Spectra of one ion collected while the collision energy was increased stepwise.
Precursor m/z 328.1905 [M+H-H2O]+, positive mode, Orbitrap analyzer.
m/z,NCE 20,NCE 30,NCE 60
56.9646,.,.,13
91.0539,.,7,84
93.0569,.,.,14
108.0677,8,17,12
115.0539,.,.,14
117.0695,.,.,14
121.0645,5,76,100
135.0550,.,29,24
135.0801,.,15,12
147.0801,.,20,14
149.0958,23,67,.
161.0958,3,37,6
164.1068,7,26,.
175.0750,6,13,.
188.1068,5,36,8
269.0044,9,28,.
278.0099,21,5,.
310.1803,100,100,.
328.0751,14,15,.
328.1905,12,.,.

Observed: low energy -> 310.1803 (C20H24NO2+) base peak; high energy -> 121.0645 (C8H9O+) base peak.
Formula: C20H27NO4
Name: 2-{[2-hydroxy-2-(4-methoxyphenyl)-1-methylethyl]amino}-1-(4-methoxyphenyl)-1-propanol
Smiles: COc1ccc(C(O)C(C)NC(C)C(O)c2ccc(OC)cc2)cc1
